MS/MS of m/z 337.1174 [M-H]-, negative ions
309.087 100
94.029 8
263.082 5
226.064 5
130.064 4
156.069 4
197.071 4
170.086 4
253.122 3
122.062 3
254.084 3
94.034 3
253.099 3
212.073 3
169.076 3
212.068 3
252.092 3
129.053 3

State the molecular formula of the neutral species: C17H17F3N2O2. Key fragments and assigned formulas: 309.087 C15H12F3N2O2-, 253.099 C15H13N2O2-, 197.071 C12H9N2O-, 156.069 C10H8N2-, 122.062 C7H8NO-, 94.029 C5H4NO-. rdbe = 9. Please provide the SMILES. O=C(Nc1ccc(CCC(F)(F)F)cc1)c1coc(C2CCC2)n1. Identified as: 2-cyclobutyl-N-[4-(3,3,3-trifluoropropyl)phenyl]-1,3-oxazole-4-carboxamide. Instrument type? Bruker timsTOF Pro 2. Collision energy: 40 eV.
